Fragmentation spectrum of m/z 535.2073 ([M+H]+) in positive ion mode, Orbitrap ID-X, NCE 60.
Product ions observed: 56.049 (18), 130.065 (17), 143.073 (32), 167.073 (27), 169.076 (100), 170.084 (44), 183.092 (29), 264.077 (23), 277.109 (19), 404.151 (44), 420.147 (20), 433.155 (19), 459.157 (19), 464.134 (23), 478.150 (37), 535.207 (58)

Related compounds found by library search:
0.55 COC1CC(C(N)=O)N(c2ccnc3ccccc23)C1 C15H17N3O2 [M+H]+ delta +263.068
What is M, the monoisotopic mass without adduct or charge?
534.1991
State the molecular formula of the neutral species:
C28H25F3N6O2
Class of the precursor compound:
Imidazoquinolines
Proposed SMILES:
C1CNCCN1c1ccc(-n2c(=O)n(C)c3cnc4ccc(-c5ccc(OC)nc5)cc4c32)cc1C(F)(F)F
